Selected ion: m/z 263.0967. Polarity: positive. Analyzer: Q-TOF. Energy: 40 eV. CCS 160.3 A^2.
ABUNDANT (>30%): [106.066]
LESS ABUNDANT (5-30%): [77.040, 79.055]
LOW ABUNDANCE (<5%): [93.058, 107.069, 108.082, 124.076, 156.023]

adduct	[M+H]+
formula	C12H14N4OS
smiles	CCc1ccnc(C(=O)Nc2nnc(CC)s2)c1
